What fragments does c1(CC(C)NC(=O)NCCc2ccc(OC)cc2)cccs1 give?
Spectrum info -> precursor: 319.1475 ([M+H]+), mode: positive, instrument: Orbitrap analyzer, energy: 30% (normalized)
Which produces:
strong (>30%): 112.113 125.043
medium (5-30%): 44.050 135.082 180.986
